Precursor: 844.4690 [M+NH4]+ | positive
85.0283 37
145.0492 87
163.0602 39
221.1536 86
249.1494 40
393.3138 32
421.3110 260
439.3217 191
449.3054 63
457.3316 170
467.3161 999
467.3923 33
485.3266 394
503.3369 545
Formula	C42H66O16
Class	Prenol lipids / Terpene glycosides
Smiles	OC1C(OCC2OC(OC(=O)C34CCC(C)C(C)(O)C3C3=CCC5C6(C)CCC(O)C(C)(C(=O)O)C6CCC5(C)C3(C)CC4)C(O)C(O)C2O)OC(CO)C(O)C1O
Instrument	Orbitrap ID-X
Collision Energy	NCE 20%
